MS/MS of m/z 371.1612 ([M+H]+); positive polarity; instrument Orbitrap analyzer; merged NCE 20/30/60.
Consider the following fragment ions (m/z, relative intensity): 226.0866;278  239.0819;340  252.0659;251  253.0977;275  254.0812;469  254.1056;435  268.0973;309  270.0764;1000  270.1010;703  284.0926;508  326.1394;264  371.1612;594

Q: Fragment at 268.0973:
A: C16H14NO3+
Q: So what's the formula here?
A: C20H22N2O5
Q: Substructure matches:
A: ester; methoxy; benzene ring; pyridine
Q: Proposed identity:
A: Dehydronitrosonisoldipine
Q: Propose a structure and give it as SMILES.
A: c1(-c2ccccc2N=O)c(C(=O)OC)c(C)nc(C)c1C(=O)OCC(C)C
